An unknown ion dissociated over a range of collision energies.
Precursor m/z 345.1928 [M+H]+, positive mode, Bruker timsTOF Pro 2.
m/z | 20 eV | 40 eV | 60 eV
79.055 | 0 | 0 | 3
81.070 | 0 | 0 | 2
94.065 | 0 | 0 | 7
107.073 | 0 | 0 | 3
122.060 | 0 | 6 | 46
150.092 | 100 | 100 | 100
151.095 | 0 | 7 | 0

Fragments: 150.092 C9H12NO+; 122.060 C7H8NO+
Formula: C18H24N4O3
Smiles: n1nc(C23COCC2CN(C(=O)c2cc(C)n(CC)c2C)C3)oc1C
